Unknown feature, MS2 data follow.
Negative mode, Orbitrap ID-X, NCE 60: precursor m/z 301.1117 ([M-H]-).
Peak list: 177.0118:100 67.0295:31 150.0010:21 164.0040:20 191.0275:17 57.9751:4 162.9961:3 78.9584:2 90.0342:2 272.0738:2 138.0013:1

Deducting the [M-H]- adduct from the precursor gives 301.1117 + 1.0073 = 302.1190 Da.
Within 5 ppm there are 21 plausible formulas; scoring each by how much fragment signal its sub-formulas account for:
C14H20ClFN2O2 -2.5 ppm, 85%
C15H18N4OS -3.8 ppm, 98%
C9H17F3N4O4 -4.0 ppm, 95%
Fragments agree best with C15H18N4OS, which has 9 rings plus double bonds and a -3.8 ppm error.
Product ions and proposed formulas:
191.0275 C9H7N2OS-, loss of C6H10N2
177.0118 C8H5N2OS-, loss of C7H12N2
164.0040 C7H4N2OS-, loss of C8H13N2
150.0010 C7H4NOS-, loss of C8H13N3
67.0295 C3H3N2-, loss of C12H14N2OS
Which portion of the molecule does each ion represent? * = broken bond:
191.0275 *Nc1nc2c(OCC)cccc2s1
164.0040 *Nc1nc2c(O*)cccc2s1
150.0010 *Oc1cccc2sc(*)nc12
67.0295 *n1ccnc1
Spectrum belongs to N-(3-(1H-imidazol-1-yl)propyl)-4-ethoxybenzo[d]thiazol-2-amine (C15H18N4OS); structure given as CCOc1cccc2sc(NCCCn3ccnc3)nc12.
